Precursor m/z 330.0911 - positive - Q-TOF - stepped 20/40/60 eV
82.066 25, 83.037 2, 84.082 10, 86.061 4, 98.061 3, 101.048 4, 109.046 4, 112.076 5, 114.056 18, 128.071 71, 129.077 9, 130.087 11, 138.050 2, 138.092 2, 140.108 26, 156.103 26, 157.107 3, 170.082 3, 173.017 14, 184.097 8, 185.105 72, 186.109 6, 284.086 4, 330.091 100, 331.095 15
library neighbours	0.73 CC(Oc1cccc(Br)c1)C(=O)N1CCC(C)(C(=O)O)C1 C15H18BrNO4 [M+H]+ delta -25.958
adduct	[M+H]+
formula	C15H17ClFNO4
fragments	185.105 C9H15NO3+; 156.103 C8H14NO2+; 128.071 C6H10NO2+
diagnostic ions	109.046 = fluorobenzyl; 84.082 = tetrahydropyridinium (piperidine type)
smiles	CC(Oc1ccc(F)cc1Cl)C(=O)N1CCC(C(=O)O)CC1
name	1-[2-(2-chloro-4-fluorophenoxy)propanoyl]piperidine-4-carboxylic acid
